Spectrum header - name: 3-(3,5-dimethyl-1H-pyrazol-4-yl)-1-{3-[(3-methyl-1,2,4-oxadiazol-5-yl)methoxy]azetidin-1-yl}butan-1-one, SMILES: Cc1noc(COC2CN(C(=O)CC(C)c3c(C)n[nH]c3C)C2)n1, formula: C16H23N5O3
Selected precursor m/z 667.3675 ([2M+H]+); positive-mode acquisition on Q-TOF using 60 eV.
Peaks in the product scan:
{"ms2": [[67.043, 3], [122.083, 5], [123.092, 100], [143.081, 3], [156.019, 3], [165.102, 20], [170.095, 6], [171.079, 4], [212.104, 9], [334.186, 12]]}
CCS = 241.7
